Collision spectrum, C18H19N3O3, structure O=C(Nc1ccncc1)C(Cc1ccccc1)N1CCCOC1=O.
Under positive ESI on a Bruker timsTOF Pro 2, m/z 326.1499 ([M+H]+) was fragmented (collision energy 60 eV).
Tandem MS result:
strong (>30%): 91.055 95.061 103.055 105.070 117.058 118.066 128.063 130.066
CCS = 178.8
